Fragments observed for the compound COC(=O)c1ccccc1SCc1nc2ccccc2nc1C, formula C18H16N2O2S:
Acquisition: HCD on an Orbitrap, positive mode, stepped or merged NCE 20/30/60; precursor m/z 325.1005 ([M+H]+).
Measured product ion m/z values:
mass=325.1010, height=28 | mass=307.0905, height=4 | mass=293.0745, height=97 | mass=292.0667, height=4 | mass=265.0792, height=3 | mass=175.0867, height=33 | mass=158.0837, height=37 | mass=157.0759, height=100 | mass=156.0679, height=28 | mass=142.0523, height=7 | mass=130.0648, height=10 | mass=117.0570, height=4
